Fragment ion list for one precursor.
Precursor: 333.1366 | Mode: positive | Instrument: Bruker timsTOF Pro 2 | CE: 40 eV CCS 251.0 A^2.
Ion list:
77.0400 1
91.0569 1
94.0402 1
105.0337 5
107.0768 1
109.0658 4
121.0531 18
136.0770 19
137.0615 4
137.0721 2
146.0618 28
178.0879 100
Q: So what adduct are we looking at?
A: [M+H]+
Q: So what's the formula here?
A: C18H21ClN2O2
Q: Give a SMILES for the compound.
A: COc1ccc(CNCc2ccc(C)c(Cl)c2)cc1NC(C)=O
